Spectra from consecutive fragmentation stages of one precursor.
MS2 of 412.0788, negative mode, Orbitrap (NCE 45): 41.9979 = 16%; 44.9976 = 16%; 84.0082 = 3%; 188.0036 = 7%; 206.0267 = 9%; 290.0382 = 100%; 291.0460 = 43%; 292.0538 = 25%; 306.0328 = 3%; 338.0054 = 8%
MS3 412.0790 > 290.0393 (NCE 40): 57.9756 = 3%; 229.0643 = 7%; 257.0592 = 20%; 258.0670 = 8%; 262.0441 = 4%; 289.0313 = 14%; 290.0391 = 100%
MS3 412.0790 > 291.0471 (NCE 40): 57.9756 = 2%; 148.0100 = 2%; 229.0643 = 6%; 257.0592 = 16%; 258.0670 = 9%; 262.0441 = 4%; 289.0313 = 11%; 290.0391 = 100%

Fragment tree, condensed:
C20H18N3O3S2- -(C4H10O2S)-> C16H8N3OS-
Question: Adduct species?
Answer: [M-H]-
Question: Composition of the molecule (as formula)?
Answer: C20H19N3O3S2
Question: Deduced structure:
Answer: C(C)(C)(C)S(=O)(=O)c1cc2c(Nc3ccc4scnc4c3)ccnc2cc1O
